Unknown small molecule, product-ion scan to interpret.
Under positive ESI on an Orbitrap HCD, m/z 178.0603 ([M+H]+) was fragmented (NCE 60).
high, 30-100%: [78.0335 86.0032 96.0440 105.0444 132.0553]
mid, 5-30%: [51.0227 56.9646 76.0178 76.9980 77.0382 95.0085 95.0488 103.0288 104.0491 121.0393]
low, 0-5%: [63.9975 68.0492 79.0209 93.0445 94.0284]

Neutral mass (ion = [M+H]+): 178.0603 - 1.0073 = 177.0530 Da.
Only C8H7N3O2 satisfies the 5 ppm criterion, deviating by -4.5 ppm (RDBE 7).
Annotated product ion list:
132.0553 C7H6N3+, loss of formic acid (or H2O + CO) (CH2O2)
103.0288 C6H3N2+, loss of C2H5NO2
Conclusion: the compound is O=C(O)Cn1ncc2cccnc21, formula C8H7N3O2.
Similar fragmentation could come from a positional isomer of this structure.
